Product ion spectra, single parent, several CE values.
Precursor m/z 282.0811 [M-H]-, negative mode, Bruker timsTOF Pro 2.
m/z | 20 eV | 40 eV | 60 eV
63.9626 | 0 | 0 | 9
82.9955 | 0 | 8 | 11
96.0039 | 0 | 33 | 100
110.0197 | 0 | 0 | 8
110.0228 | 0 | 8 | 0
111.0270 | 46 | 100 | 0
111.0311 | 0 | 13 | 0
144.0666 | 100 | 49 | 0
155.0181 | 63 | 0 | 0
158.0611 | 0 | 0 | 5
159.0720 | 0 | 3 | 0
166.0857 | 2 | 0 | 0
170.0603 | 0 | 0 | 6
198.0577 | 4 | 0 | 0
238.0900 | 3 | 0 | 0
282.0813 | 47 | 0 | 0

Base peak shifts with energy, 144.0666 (C6H10NO3-) first, then 96.0039 (C5H4S-) at the top of the ramp.
Annotate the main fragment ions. 144.0666 C6H10NO3-; 111.0311 C5H5NO2-; 111.0270 C6H7S-; 96.0039 C5H4S-; 82.9955 C4H3S-. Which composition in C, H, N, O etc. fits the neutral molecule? C13H17NO4S. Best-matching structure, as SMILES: O=C(C(C)c1cccs1)N1CCOC(CC(=O)O)C1.
